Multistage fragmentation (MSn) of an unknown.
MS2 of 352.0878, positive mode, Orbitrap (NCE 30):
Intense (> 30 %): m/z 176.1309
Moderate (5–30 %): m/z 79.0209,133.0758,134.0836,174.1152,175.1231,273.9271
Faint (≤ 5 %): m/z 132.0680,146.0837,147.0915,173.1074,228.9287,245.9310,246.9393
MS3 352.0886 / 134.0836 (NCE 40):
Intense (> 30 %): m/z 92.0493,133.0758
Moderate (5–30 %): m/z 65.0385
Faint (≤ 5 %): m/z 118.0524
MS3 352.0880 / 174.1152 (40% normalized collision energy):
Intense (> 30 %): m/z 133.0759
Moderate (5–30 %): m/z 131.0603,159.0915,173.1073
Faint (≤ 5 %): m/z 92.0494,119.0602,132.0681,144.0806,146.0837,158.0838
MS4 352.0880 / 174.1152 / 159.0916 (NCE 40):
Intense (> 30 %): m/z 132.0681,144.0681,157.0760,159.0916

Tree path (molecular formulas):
C16H19ClN3O2S+, minus C8H9ClNO2S gives C8H10N2+
C16H19ClN3O2S+, minus C5H5ClNO2S gives C11H14N2+, minus CH3 gives C10H11N2+
1. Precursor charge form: [M+H]+
2. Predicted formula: C16H18ClN3O2S
3. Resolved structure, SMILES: CC1CN(C)c2ccccc2N(S(=O)(=O)c2cncc(Cl)c2)C1
